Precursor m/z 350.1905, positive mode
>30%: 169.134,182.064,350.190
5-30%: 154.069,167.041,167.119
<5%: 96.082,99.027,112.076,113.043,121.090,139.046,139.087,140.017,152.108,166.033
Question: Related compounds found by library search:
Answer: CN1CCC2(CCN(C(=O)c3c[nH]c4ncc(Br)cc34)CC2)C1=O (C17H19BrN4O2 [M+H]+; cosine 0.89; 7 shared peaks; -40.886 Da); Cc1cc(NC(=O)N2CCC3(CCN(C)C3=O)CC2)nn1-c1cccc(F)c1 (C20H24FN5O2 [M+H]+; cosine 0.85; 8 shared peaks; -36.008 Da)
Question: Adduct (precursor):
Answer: [M+H]+
Question: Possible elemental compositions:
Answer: C18H27N3O2S (+2.4 ppm), C15H25F2N3O4 (+5.5 ppm), C10H26ClF2N7O2 (+7.9 ppm), C15H28F5NS (-8.7 ppm), C18H24FN3O3 (+8.7 ppm); 38 CHNOPSFCl formulas within 10 ppm
Question: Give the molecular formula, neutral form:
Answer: C18H27N3O2S
Question: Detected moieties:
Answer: amide, lactam, piperidine, thiazole
Question: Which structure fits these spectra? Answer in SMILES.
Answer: Cc1sc(CC(=O)N2CCC3(CCN(C)C3=O)CC2)nc1C(C)C
Question: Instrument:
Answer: Bruker timsTOF Pro 2
Question: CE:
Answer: stepped 20/40/60 eV
Question: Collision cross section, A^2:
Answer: 181.9
